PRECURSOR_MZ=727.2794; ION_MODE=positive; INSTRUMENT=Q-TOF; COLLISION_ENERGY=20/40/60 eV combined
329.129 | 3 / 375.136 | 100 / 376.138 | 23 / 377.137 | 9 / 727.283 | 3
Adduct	[2M+Na]+
Neutral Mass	352.1457
Formula	C17H24N2O4S
Name	1-(2-benzenesulfonamidoethyl)-octahydro-1H-indole-2-carboxylic acid
Smiles	C1CCCC2CC(C(=O)O)N(CCNS(=O)(=O)c3ccccc3)C12
